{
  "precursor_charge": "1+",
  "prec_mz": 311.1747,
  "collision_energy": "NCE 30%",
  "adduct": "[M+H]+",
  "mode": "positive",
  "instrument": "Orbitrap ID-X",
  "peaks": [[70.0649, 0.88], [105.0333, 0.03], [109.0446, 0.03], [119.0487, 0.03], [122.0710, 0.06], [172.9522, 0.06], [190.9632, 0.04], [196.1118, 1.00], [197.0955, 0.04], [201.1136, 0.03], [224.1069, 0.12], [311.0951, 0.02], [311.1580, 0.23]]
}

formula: C19H22N2O2
fragments: 224.1069 C15H14NO+; 197.0955 C14H13O+; 196.1118 C14H14N+; 105.0333 C7H5O+; 70.0649 C4H8N+
diagnostic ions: 70.0649 = pyrrolinium (proline/pyrrolidine immonium)
groups: amide, alcohol, secondary amine, benzene ring, pyrrolidine
smiles: O=C(NC(c1ccccc1)C(O)c1ccccc1)C1CCCN1
